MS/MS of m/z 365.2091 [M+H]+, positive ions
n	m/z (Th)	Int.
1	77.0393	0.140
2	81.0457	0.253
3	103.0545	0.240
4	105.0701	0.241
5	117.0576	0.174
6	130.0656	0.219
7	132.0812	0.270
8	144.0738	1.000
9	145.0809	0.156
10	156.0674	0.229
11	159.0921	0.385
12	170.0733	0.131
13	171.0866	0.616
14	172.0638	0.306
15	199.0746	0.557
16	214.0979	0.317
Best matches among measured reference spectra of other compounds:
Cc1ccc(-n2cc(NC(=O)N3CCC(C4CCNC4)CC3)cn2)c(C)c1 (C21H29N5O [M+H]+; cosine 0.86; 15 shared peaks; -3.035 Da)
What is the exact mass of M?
364.2012
Which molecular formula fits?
C20H24N6O
Any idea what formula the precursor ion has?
C20H25N6O+
Anyone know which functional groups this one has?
urea; benzene ring; piperidine; pyrazole
Candidate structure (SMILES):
Cc1ccc(-n2cc(NC(=O)N3CCCCC3c3cn[nH]c3)cn2)c(C)c1
Instrument:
Bruker timsTOF Pro 2
Energy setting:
60 eV
CCS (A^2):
197.6
